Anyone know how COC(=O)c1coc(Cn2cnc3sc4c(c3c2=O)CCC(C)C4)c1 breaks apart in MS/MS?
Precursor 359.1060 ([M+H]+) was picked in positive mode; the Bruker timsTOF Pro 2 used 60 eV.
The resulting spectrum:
79.018:34 107.013:100 109.029:9 111.045:3 139.040:33
CCS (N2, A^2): 190.2
